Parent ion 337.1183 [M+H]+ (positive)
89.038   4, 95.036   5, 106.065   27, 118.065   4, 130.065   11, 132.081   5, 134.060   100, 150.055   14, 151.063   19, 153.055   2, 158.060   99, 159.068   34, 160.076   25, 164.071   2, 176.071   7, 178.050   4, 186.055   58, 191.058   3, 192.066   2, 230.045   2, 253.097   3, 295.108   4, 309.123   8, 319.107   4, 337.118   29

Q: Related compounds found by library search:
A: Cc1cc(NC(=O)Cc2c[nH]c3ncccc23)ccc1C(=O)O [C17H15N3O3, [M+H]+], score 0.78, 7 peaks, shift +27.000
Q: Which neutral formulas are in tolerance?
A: C19H16N2O4 (0.0 ppm), C10H18FN6O4P (-0.3 ppm), C9H14F2N8O4 (+1.2 ppm), C13H17N6O3P (+3.1 ppm); 39 CHNOPSFCl formulas within 5 ppm
Q: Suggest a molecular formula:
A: C19H16N2O4
Q: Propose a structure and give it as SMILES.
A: Cn1c(=O)cc(C(=O)Nc2ccc3c(c2)OCCO3)c2ccccc21
Q: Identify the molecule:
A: CeMMEC13
Q: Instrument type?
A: Orbitrap ID-X
Q: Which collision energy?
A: 45% (normalized)
